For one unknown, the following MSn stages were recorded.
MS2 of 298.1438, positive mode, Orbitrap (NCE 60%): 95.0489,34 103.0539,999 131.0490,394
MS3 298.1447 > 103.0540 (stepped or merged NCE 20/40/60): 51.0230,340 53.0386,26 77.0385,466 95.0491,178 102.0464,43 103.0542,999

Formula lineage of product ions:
C18H20NO3+ -(C10H13NO3)-> C8H7+
Ion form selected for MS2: [M+H]+. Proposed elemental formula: C18H19NO3. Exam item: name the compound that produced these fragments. (-)-aegeline. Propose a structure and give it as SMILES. COc1ccc(C(O)CNC(=O)C=Cc2ccccc2)cc1.
